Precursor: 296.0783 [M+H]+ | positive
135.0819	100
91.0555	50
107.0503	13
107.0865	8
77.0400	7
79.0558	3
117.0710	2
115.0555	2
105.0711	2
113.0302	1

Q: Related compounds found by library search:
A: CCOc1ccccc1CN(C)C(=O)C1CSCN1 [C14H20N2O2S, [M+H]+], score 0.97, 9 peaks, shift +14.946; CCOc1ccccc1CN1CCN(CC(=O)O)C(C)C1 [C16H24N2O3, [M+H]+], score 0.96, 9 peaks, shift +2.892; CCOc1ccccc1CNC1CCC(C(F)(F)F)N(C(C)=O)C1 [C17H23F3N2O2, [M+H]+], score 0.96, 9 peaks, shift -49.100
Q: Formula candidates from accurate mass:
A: C9H18ClF3NO2P (-1.9 ppm), C14H17NO2S2 (+3.2 ppm), C8H17ClF3N3OS (-7.7 ppm); 43 CHNOPSFCl formulas within 10 ppm
Q: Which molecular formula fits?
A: C14H17NO2S2
Q: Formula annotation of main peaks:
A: 135.0819 C9H11O+, 107.0865 C8H11+, 107.0503 C7H7O+, 91.0555 C7H7+, 77.0400 C6H5+
Q: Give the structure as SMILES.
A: CCOc1ccccc1CS(=O)Cc1csc(C)n1
Q: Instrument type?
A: Bruker timsTOF Pro 2
Q: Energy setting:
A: 20/40/60 eV combined
Q: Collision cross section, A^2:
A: 159.2
